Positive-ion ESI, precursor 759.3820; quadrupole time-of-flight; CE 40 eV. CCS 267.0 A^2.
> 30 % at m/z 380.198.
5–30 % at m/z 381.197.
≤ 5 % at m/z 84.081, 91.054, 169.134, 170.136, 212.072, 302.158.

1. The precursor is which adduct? [2M+H]+
2. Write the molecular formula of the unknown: C22H25N3O3
3. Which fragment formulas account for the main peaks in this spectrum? 380.198 C22H26N3O3+; 91.054 C7H7+
4. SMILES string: O=C(c1ccnc(OCc2ccccc2)c1)N1CCCC(N2CCCC2=O)C1
5. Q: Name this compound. 1-{1-[2-(benzyloxy)pyridine-4-carbonyl]piperidin-3-yl}pyrrolidin-2-one
